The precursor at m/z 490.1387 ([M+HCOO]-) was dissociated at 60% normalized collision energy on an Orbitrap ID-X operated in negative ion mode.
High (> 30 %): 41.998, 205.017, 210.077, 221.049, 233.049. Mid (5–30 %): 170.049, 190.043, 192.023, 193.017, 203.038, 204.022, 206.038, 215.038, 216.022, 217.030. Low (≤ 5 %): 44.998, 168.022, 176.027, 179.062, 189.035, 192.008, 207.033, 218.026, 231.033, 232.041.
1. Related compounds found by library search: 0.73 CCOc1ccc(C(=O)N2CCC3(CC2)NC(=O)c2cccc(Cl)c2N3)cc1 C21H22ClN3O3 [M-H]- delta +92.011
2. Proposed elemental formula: C22H24ClN3O5
3. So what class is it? Organoheterocyclic compounds / Piperidines
4. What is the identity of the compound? 7'-CHLORO-1-(3,4,5-TRIMETHOXYBENZOYL)-3',4'-DIHYDRO-1'H-SPIRO[PIPERIDINE-4,2'-QUINAZOLIN]-4'-ONE
5. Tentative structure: COc1cc(C(=O)N2CCC3(CC2)NC(=O)c2ccc(Cl)cc2N3)cc(OC)c1OC
